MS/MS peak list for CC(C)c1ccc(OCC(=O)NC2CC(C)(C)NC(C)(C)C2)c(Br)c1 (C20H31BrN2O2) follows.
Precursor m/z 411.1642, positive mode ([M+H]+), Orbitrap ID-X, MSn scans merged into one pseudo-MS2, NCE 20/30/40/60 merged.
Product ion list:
411.1651 / 29 C20H32BrN2O2+; 338.0754 / 46 C16H21BrNO2+; 227.0072 / 29 C10H12BrO+; 184.9600 / 21 C7H6BrO+; 123.1168 / 81 C9H15+; 117.0700 / 12 C9H9+; 96.0808 / 80 C6H10N+; 95.0855 / 15 C7H11+; 84.0808 / 82 C5H10N+; 82.0650 / 16 C5H8N+; 81.0699 / 91 C6H9+; 79.0542 / 25 C6H7+; 67.0542 / 12 C5H7+; 58.0650 / 100 C3H8N+; 43.0543 / 13 C3H7+; 41.0387 / 31 C3H5+
